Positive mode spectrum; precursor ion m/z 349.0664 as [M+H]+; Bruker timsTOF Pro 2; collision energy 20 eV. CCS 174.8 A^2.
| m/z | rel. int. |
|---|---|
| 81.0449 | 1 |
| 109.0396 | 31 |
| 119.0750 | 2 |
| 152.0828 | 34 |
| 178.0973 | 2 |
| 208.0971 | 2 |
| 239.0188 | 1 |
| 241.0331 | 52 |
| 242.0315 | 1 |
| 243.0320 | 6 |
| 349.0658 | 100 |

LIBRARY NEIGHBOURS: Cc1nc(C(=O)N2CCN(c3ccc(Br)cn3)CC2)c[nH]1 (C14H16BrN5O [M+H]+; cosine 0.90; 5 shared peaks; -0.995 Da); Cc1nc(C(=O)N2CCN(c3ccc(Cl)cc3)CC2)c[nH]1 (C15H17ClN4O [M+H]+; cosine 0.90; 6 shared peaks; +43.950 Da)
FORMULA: C15H17BrN4O
RDBE: 9
GROUPS: amide, aniline nitrogen, benzene ring, piperazine, imidazole, aryl bromide
SMILES: Cc1nc(C(=O)N2CCN(c3cccc(Br)c3)CC2)c[nH]1
